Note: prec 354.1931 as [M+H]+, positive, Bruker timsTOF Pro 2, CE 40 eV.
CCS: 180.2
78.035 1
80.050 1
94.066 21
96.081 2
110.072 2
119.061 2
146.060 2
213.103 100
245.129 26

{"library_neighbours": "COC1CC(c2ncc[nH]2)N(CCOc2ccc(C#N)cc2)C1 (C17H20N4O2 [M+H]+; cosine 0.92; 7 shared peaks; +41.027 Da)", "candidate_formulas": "C19H23N5O2 (+1.8 ppm), C17H28N3O3P (-2.8 ppm), C14H23F4N5O (+5.5 ppm), C16H33ClNO3P (-8.0 ppm), C17H22F3N5 (+8.8 ppm); 35 CHNOPSFCl formulas within 10 ppm", "formula": "C19H23N5O2", "fragments": "245.129 C14H17N2O2+; 213.103 C13H13N2O+; 94.066 C6H8N+", "smiles": "COC1CC(c2nnc3n2CCC3)N(CCOc2ccccc2C#N)C1", "name": "2-{2-[(2S,4R)-4-methoxy-2-{5H,6H,7H-pyrrolo[2,1-c][1,2,4]triazol-3-yl}pyrrolidin-1-yl]ethoxy}benzonitrile"}
